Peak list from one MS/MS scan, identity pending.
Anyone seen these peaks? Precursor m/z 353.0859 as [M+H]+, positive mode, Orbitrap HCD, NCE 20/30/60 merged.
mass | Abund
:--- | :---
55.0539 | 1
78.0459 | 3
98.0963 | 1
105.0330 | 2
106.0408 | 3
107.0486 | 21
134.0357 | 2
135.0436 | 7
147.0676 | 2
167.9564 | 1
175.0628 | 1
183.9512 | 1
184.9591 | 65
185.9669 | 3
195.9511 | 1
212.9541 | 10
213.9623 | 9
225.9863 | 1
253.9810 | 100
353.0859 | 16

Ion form [M+H]+; neutral M computed as 353.0859 - 1.0073 = 352.0786.
Elemental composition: C16H21BrN2O2, 0.0 ppm, RDBE 7.
MS2 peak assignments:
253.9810 C10H9BrNO2+, loss of C6H13N
213.9623 C8H7BrO2+, loss of C8H15N2
212.9541 C8H6BrO2+, loss of C8H16N2
184.9591 C7H6BrO+, loss of C9H16N2O
107.0486 C7H7O+, loss of C9H15BrN2O; hydroxybenzyl
Matched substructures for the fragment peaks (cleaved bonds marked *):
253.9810 *Cc1cc(Br)c(OCC#N)c(OC)c1
184.9591 *c1cc(Br)c(*)c(OC)c1
Identified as COc1cc(CNC2CCCCC2)cc(Br)c1OCC#N (molecular formula C16H21BrN2O2).
